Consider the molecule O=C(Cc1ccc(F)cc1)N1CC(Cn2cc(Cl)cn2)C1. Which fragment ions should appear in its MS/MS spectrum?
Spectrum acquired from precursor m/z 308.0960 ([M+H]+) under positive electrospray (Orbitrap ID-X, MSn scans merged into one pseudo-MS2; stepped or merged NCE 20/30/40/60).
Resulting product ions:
- 41.0386	39
- 52.0181	41
- 70.0650	78
- 83.0290	69
- 103.0056	53
- 109.0447	626
- 115.0056	196
- 143.0369	33
- 155.0368	291
- 173.0476	906
- 206.0975	577
- 308.0957	999
